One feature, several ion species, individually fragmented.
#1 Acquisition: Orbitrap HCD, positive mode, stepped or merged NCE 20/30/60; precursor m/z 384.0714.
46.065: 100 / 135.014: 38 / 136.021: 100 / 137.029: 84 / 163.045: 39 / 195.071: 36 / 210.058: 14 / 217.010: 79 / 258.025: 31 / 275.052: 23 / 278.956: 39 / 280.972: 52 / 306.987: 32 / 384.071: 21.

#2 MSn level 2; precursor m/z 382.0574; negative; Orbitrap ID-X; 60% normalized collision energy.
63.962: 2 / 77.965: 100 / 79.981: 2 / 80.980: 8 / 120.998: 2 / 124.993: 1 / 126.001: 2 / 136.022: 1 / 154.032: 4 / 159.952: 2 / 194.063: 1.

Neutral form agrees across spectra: 383.0641 from 384.0714 as [M+H]+, 383.0647 from 382.0574 as [M-H]-.
FORMULA	C12H21N3O5S3
FRAGMENTS	from the [M-H]- precursor, 80.980 C4HS-; 77.965 NO2S-
NAME	Brinzolamide
SMILES	CCNC1CN(CCCOC)S(=O)(=O)c2sc(S(N)(=O)=O)cc21
